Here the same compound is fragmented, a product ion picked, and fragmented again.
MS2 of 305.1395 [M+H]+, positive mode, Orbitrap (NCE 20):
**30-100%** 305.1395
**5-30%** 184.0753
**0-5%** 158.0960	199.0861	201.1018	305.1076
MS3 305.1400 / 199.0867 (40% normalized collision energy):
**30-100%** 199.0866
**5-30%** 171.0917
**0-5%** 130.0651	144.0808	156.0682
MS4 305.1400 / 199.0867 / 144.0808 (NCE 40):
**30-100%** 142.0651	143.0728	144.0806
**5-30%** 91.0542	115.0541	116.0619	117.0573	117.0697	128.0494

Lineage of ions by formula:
C18H17N4O+, minus C6H6N2 gives C12H11N2O+, minus C2HNO gives C10H10N+
Formula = C18H16N4O
Name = 2,6-dimethyl-N'-(3-pyridinylmethylene)-3-quinolinecarbohydrazide
Smiles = Cc1ccc2nc(C)c(C(=O)NN=Cc3cccnc3)cc2c1
